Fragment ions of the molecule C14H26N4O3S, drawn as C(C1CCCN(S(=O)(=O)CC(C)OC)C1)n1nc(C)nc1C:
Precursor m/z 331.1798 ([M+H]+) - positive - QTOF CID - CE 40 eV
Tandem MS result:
73.0658 (248, C4H9O+), 96.0813 (999, C6H10N+), 98.0719 (524, C4H8N3+), 98.0971 (519, C6H12N+), 136.0876 (211, C7H10N3+), 137.0277 (150, C4H9O3S+), 257.1072 (567, C10H17N4O2S+), 331.1798 (314, C14H27N4O3S+)
